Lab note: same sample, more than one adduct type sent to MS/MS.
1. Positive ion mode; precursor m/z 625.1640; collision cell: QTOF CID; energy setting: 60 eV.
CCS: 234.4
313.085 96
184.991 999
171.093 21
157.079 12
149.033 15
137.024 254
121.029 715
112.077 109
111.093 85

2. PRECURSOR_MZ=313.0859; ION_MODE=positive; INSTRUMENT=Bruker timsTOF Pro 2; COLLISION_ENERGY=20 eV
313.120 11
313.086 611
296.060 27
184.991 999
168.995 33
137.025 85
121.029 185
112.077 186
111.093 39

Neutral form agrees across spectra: 312.0784 from 625.1640 as [2M+H]+, 312.0786 from 313.0859 as [M+H]+.
formula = C13H16N2O5S
fragments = from the [2M+H]+ precursor, 313.085 C13H17N2O5S+; 184.991 C7H5O4S+; 121.029 C7H5O2+; 112.077 C6H10NO+; 111.093 C6H11N2+
smiles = O=C1CCC(NS(=O)(=O)c2ccc3c(c2)OCO3)C(C)N1
name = N-(2-methyl-6-oxopiperidin-3-yl)-1,3-dioxaindane-5-sulfonamide
